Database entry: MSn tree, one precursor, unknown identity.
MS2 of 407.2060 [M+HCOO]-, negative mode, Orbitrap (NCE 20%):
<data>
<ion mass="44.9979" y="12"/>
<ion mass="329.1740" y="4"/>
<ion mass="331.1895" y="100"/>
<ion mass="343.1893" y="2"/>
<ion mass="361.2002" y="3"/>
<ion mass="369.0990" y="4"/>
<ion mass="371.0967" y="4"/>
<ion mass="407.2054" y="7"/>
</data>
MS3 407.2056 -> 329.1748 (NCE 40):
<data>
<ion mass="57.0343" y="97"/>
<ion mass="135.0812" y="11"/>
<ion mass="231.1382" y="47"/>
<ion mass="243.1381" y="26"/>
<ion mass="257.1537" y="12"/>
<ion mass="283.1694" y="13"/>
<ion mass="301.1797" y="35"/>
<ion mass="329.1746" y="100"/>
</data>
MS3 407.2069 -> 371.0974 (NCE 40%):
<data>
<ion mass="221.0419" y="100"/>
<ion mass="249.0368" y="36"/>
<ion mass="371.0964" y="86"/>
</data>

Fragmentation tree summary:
C22H31O7- -(C2H6O3)-> C20H25O4-
Molecular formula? C21H30O5. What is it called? hydrocortisone. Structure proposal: CC12CCC(=O)C=C1CCC1C2C(O)CC2(C)C1CCC2(O)C(=O)CO.
